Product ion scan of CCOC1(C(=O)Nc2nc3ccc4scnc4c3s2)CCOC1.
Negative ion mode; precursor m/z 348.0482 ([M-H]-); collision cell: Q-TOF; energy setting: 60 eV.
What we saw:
high, >30%: m/z 173.0055; 204.9780; 205.9852
mid, 5-30%: m/z 178.9747; 145.9950; 141.0328; 203.9695; 177.9665
Collision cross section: 183.1
